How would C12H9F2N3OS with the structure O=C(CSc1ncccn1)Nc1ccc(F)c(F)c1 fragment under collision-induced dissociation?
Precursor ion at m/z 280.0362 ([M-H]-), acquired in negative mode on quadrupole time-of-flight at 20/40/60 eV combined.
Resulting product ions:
206.054:100 111.003:25[C4H3N2S-] 153.028:11 95.026:4 128.032:3[C6H4F2N-] 94.042:3 133.021:2
